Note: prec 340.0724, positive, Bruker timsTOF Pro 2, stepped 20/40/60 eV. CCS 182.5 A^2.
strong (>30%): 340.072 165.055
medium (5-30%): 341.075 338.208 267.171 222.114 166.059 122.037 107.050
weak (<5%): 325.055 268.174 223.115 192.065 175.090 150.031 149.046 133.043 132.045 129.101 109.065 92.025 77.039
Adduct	[M+Na]+
Formula	C15H15N3O3S
Fragments	165.055 C9H9O3+, 107.050 C7H7O+, 77.039 C6H5+
Diagnostic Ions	77.039 = phenyl
Smiles	COc1ccc(OC)c(C(=O)NCc2cn3ccsc3n2)c1
